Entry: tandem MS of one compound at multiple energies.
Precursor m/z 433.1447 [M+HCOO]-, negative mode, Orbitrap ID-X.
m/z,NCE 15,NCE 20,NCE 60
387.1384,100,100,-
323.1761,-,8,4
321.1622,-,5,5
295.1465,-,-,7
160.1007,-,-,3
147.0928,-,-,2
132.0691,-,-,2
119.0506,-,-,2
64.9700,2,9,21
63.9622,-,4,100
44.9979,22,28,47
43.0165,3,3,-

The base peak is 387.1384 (C20H23N2O4S-) when the collision energy is low and 63.9622 (O2S-) when it is high.
Q: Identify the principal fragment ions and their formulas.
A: 387.1384 C20H23N2O4S-, 64.9700 HO2S-, 63.9622 O2S-
Q: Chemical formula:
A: C20H24N2O4S
Q: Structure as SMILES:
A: COc1ccc(CCC(=O)Nc2ccc(N3CCCCS3(=O)=O)cc2)cc1
